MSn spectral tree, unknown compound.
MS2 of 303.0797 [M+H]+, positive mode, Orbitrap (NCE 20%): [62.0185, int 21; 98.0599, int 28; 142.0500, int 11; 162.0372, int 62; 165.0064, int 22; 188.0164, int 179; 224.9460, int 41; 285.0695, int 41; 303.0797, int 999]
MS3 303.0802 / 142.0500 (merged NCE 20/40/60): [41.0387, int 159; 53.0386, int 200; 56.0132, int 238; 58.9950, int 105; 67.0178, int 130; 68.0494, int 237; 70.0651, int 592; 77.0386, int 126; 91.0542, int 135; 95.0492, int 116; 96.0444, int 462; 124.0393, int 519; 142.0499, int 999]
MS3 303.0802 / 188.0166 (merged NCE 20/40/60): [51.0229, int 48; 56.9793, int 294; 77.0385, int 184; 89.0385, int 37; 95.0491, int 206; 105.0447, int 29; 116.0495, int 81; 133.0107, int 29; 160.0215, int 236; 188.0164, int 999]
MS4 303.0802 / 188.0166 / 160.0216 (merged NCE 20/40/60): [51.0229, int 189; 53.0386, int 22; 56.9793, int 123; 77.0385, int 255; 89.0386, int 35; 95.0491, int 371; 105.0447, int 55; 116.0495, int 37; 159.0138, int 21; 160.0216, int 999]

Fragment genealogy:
C15H15N2O3S+, minus C9H7NS gives C6H8NO3+
C15H15N2O3S+, minus C5H9NO2 gives C10H6NOS+, minus CO gives C9H6NS+
What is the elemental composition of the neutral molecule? C15H14N2O3S. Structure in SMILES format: O=C(O)C1CCN(C(=O)c2cc(-c3ccccc3)ns2)C1.
